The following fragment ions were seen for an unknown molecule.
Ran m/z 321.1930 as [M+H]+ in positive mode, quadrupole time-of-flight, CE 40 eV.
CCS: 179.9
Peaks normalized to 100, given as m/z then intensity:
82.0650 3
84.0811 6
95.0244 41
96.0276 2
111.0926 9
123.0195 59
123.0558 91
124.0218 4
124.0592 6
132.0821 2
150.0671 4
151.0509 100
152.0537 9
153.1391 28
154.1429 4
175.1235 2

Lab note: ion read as [M+H]+, so M = 321.1930 - 1.0073 = 320.1857 Da.
19 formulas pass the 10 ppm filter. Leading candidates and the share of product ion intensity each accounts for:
C9H24N10OS +0.6 ppm, 78%
C16H24N4O3 +2.8 ppm, 95%
C11H25ClN8O +5.4 ppm, 55%
C9H21FN10O2 +7.6 ppm, 49%
C21H24N2O -9.8 ppm, 49%
The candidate C16H24N4O3 wins on explained fragment intensity; error +2.8 ppm, RDBE 7.
Can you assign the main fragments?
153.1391 C9H17N2+, loss of C7H8N2O3
151.0509 C7H7N2O2+, loss of C9H18N2O
123.0558 C6H7N2O+, loss of C10H18N2O2
123.0195 C5H3N2O2+, loss of C11H22N2O
95.0244 C4H3N2O+, loss of C12H22N2O2
Substructure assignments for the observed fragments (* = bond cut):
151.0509 *C(=O)c1cnc(OCC)cn1
123.0558 *c1cnc(OCC)cn1
123.0195 *Oc1cnc(C(*)=O)cn1
95.0244 *Oc1cnc(*)cn1
The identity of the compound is CCCNC(=O)C1CCCN(C(=O)c2cnc(OCC)cn2)C1, formula C16H24N4O3.
